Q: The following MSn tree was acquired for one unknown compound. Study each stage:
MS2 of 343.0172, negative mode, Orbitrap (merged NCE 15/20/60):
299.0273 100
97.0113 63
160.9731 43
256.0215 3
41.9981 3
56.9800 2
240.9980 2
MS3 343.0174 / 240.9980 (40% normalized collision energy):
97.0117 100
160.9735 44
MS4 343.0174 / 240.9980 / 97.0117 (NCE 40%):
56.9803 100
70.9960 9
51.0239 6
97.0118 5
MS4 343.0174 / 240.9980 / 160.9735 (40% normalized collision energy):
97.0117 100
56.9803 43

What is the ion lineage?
C11H11N4O5S2-, minus C3H4NO3 gives C8H7N3O2S2-, minus C3H2N3O2S gives C5H5S-
C11H11N4O5S2-, minus C3H4NO3 gives C8H7N3O2S2-, minus C3H2N3 gives C5H5O2S2-
1. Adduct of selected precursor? [M-H]-
2. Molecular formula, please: C11H12N4O5S2
3. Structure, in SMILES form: Cc1cc(S(=O)(=O)Nc2cnn(CC(N)=O)c2)sc1C(=O)O
